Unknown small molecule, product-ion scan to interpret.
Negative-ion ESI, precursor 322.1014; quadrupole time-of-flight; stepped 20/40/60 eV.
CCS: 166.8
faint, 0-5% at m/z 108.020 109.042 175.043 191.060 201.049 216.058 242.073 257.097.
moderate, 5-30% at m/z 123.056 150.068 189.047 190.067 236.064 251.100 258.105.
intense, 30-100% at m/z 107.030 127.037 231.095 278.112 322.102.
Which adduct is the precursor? [M-H]-
Formula, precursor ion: C15H14F2N3O3-
Which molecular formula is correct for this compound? C15H15F2N3O3
Structural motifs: carboxylic acid; amide; benzene ring; pyrazole; aryl fluoride
2D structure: n1cc(NC(=O)c2cc(F)c(C)cc2F)cn1C(C)(C)C(=O)O
